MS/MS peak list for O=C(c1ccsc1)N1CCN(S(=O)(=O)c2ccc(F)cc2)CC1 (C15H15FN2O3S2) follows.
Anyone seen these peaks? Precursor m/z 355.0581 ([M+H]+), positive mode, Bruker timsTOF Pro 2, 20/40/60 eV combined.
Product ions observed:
strong (>30%): 110.9903 [C5H3OS+]
medium (5-30%): 82.9951 [C4H3S+] 355.0584 [C15H16FN2O3S2+]
weak (<5%): 112.9868 [C5H2FS+]
CCS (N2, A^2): 176.5
